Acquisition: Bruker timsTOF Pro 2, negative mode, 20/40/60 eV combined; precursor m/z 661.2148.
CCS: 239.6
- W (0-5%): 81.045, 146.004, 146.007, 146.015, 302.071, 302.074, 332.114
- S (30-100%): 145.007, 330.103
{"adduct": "[2M-H]-", "formula": "C15H17N5O2S", "smiles": "Cn1cc(S(=O)(=O)Nc2ccc3[nH]c(C4CCC4)nc3c2)cn1", "name": "N-(2-cyclobutyl-1H-1,3-benzodiazol-5-yl)-1-methyl-1H-pyrazole-4-sulfonamide"}
